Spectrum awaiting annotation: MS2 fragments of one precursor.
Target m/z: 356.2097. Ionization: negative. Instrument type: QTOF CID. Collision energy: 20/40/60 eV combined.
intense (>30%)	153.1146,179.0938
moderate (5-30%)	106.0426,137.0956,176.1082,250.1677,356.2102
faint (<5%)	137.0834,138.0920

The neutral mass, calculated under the [M-H]- assumption, is 356.2097 + 1.0073 = 357.2170 Da.
Mass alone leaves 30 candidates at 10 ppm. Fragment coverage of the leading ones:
C19H27N5O2 +1.4 ppm, 100%
C14H28ClN9 +3.8 ppm, 100%
C18H31NO6 +5.1 ppm, 100%
C17H26F3N5 +8.2 ppm, 100%
Coverage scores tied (C19H27N5O2, C14H28ClN9); formula set to C19H27N5O2 (+1.4 ppm, RDBE 9).
Annotated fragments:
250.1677 C12H20N5O-, loss of C7H6O
179.0938 C8H11N4O-, loss of C11H15NO
176.1082 C11H14NO-, loss of C8H12N4O
153.1146 C7H13N4-, loss of C12H13NO2
137.0956 C9H13O-, loss of C10H13N5O
137.0834 C6H9N4-, loss of C13H17NO2
106.0426 C5H4N3-, loss of C14H22N2O2
With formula C19H27N5O2, the structure that explains the spectrum is CC1(C)CN(C(=O)NCc2n[nH]c(C(C)(C)C)n2)Cc2ccccc2O1.
